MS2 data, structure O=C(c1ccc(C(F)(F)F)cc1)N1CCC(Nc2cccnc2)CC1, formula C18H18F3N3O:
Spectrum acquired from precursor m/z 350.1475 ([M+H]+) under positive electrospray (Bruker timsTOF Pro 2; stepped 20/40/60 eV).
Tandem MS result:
ABUNDANT [>30%] | 145.027, 173.022, 350.149
LESS ABUNDANT [5-30%] | 256.095
CCS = 187.7
